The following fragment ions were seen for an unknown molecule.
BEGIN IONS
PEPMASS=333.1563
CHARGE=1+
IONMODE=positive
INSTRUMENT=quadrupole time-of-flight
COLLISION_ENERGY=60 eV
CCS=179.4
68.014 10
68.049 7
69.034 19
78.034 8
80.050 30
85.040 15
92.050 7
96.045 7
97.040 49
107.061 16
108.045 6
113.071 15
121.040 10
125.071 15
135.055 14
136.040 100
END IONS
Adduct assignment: [M+H]+. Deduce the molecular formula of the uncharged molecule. C16H20N4O4. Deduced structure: CCn1cc(OC2COCC2NC(=O)c2cc(C3CC3)on2)cn1. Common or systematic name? 5-cyclopropyl-N-[(3S,4S)-4-[(1-ethyl-1H-pyrazol-4-yl)oxy]oxolan-3-yl]-1,2-oxazole-3-carboxamide.
